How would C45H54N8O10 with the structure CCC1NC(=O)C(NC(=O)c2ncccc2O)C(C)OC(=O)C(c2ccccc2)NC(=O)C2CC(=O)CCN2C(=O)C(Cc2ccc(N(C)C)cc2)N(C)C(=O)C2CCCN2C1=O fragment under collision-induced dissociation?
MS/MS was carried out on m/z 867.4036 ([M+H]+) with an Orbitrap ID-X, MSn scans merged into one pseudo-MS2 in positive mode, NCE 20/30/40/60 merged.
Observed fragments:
65.0386   62, 70.0650   68 [C4H8N+], 89.0385   47, 90.0464   110, 91.0542   164 [C7H7+], 106.0650   67, 112.0393   412, 118.0651   281 [C8H8N+], 119.0729   65 [C8H9N+], 133.0886   41 [C9H11N+], 134.0964   999 [C9H12N+], 140.0342   275, 177.0659   338, 177.1387   55, 205.0609   372, 233.1286   63, 274.1918   98, 277.1186   53, 290.1140   214, 302.1866   45
